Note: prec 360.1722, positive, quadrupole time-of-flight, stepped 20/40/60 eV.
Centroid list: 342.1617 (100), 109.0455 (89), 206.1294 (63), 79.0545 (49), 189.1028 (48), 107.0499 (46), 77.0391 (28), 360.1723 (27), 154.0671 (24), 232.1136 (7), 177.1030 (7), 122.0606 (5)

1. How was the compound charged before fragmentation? [M+H]+
2. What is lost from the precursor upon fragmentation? H2O (water) to 342.1617
3. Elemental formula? C19H22FN3O3
4. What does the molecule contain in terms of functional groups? amide, alcohol, benzene ring, aryl fluoride
5. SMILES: O=C(Cc1ccccc1F)NCC1CC(c2nc(C3CC3)no2)CC1O
